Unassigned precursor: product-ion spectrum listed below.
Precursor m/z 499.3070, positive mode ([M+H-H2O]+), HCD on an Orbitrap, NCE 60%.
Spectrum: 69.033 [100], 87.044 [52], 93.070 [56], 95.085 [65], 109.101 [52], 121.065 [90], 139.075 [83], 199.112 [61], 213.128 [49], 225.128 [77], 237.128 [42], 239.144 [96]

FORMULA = C30H44O7
SMILES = C12(C)C(=O)CC(C(C)CC(=O)CC(C)C(=O)O)C1(C)CC(=O)C1=C2C(O)CC2C1(C)CCC(O)C2(C)C
NAME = Ganoderic acid B
MAIN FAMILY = Ganodermataceae
